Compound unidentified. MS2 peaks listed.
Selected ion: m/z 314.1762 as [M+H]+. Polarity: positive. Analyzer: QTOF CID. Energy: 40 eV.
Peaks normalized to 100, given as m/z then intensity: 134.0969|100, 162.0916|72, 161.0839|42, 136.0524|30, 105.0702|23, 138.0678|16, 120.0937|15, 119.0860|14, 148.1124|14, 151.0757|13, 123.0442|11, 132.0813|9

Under [M+H]+, neutral M equals 314.1762 - 1.0073 = 313.1689 Da.
24 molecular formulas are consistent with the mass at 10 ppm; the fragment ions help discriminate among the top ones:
C16H24FNO4 0.0 ppm, 100%
C19H23NO3 +3.6 ppm, 100%
C14H24ClN5O +6.3 ppm, 100%
Result: C19H23NO3 (+3.6 ppm, RDBE 9). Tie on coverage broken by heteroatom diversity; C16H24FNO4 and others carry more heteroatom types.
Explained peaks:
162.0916 C10H12NO+, loss of C9H12O2
161.0839 C10H11NO+, loss of C9H13O2
151.0757 C9H11O2+, loss of C10H13NO
148.1124 C10H14N+, loss of C9H10O3
138.0678 C8H10O2+, loss of C11H14NO
136.0524 C8H8O2+, loss of C11H16NO
134.0969 C9H12N+, loss of C10H12O3
119.0860 C9H11+, loss of C10H13NO3
105.0702 C8H9+, loss of C11H15NO3
Substructure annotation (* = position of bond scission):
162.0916 *C(=O)N(C)c1ccc(C)cc1C
161.0839 *C(=O)N(C)c1ccc(C)cc1C
151.0757 *COc1ccc(C)cc1OC
138.0678 *Oc1ccc(C)cc1OC
Spectrum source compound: O(C)c1cc(C)ccc1OCC(=O)N(C)c1ccc(C)cc1C, C19H23NO3.
